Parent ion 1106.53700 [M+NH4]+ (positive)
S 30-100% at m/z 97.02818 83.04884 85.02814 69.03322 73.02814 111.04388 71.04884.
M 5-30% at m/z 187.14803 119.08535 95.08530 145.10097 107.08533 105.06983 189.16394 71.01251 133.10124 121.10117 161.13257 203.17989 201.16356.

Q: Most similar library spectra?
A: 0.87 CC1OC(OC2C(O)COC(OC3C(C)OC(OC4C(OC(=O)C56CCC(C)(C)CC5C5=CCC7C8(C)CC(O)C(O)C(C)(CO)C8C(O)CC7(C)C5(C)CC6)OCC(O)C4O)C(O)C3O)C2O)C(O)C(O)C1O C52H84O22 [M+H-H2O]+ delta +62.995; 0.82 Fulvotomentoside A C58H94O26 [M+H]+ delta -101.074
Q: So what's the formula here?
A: C52H80O24
Q: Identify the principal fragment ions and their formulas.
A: 97.02818 C5H5O2+, 85.02814 C4H5O2+, 73.02814 C3H5O2+, 71.04884 C4H7O+, 71.01251 C3H3O2+, 69.03322 C4H5O+
Q: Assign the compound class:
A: Terpene glycosides
Q: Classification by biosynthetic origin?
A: Terpenoids > Triterpenoids
Q: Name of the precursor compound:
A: 3-GluA-28-Xyl(1-4)Rha(1-2)Ara Medicagenic acid (NMR)
Q: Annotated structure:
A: CC1OC(OC2C(OC(=O)C34CCC(C)(C)CC3C3=CCC5C6(C)CC(O)C(OC7OC(C(=O)O)C(O)C(O)C7O)C(C)(C(=O)O)C6CCC5(C)C3(C)CC4)OCC(O)C2O)C(O)C(O)C1OC1OCC(O)C(O)C1O
Q: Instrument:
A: Orbitrap ID-X
Q: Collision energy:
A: 60% (normalized)
